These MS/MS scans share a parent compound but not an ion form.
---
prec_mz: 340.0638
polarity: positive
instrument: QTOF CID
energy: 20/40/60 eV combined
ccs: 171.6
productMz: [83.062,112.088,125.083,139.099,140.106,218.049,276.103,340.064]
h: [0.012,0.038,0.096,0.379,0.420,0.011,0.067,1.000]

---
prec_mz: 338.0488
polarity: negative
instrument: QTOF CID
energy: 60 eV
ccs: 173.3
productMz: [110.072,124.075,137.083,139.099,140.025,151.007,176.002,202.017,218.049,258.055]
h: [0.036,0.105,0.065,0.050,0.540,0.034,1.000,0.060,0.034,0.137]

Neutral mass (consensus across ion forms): 339.0565 from 340.0638 as [M+H]+; 339.0561 from 338.0488 as [M-H]-
1. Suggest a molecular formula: C13H14ClN5O2S
2. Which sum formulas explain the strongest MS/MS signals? from the [M-H]- precursor, 139.099 C6H11N4-, 137.083 C6H9N4-, 110.072 C5H8N3-
3. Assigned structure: CC(C)c1nc(NS(=O)(=O)c2cccc(Cl)c2C#N)n(C)n1
